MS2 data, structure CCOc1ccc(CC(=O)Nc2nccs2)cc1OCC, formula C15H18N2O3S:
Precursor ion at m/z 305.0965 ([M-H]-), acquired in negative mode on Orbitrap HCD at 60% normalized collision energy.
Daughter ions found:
Major, over 30% | 65.0139 / 99.0015 / 121.0288
Moderate, 5 to 30% | 71.9907 / 150.0676
